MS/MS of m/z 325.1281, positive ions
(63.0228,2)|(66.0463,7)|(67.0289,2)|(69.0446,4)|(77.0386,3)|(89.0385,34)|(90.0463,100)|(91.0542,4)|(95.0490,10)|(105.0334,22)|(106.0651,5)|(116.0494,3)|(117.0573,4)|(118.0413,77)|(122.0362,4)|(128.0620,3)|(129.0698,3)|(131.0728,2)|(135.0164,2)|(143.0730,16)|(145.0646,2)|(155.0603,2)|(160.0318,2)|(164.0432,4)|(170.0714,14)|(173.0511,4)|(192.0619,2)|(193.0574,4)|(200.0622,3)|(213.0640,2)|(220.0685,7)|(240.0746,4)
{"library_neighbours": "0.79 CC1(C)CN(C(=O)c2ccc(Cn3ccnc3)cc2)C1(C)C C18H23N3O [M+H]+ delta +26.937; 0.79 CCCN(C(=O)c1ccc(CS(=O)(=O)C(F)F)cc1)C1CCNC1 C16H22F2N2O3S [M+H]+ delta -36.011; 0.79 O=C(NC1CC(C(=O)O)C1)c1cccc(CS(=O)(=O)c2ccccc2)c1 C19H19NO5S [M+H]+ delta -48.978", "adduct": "[M+H]+", "neutral_mass": "324.1198", "formula": "C15H15F3N4O", "diagnostic_ions": "105.0334 = benzoyl, 91.0542 = benzyl/tropylium, 77.0386 = phenyl", "smiles": "Nc1cn(Cc2ccc(C(=O)NC3CC3)cc2)nc1C(F)(F)F", "instrument": "Orbitrap ID-X", "collision_energy": "60% (normalized)"}
